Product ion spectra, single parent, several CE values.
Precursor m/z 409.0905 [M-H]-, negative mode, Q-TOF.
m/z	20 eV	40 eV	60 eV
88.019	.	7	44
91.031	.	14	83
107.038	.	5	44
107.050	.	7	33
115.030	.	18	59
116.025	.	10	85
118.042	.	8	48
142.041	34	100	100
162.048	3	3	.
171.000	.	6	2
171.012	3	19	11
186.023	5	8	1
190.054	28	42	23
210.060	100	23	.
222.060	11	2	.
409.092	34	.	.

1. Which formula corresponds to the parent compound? C16H16F2N6O3S
2. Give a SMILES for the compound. COc1ccc(S(=O)(=O)N2CC(Nc3ccc4nnc(C(F)F)n4n3)C2)cc1
